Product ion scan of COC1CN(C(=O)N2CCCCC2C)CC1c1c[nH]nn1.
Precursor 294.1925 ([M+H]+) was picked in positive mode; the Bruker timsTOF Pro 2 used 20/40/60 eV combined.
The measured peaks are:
HIGH: 126.0917 [C7H12NO+] 294.1932 [C14H24N5O2+] | MID: 83.0859 [C6H11+] 98.0968 [C6H12N+] 100.1123 [C6H14N+] 195.0883 [C8H11N4O2+] | LOW: 92.0501 [C6H6N+] 96.0561 [C4H6N3+]
CCS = 167.7
